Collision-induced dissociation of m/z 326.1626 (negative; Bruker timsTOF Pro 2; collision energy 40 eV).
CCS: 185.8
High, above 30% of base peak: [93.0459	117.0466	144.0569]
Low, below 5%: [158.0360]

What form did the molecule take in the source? [M-H]-. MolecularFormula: C17H21N5O2. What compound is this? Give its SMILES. CC(=O)N1CCC(NC(=O)c2cnn(-c3ccncc3)c2)CC1C. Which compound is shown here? N-(1-acetyl-2-methylpiperidin-4-yl)-1-(pyridin-4-yl)-1H-pyrazole-4-carboxamide.
